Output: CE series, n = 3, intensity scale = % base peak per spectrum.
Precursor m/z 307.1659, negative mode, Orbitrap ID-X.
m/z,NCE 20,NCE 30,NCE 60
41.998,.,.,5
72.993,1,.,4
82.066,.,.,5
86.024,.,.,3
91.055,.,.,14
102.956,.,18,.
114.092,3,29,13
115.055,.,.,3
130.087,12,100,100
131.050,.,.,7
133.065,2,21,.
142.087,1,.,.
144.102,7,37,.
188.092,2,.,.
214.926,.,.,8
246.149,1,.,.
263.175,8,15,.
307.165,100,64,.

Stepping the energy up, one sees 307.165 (C16H23N2O4-) lose its lead to 130.087 (C6H12NO2-).
1. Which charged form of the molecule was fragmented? [M-H]-
2. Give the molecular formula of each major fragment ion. 263.175 C15H23N2O2-, 144.102 C7H14NO2-, 133.065 C9H9O-, 130.087 C6H12NO2-, 114.092 C6H12NO-, 91.055 C7H7-
3. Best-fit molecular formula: C16H24N2O4
4. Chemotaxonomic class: Peptidomimetics / Hybrid peptides
5. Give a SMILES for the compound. CC(C)CC(NC(=O)C(O)C(N)Cc1ccccc1)C(=O)O
6. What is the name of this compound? Bestatin
7. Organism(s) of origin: Streptomyces olivoreticuli, Streptomyces abikoensis
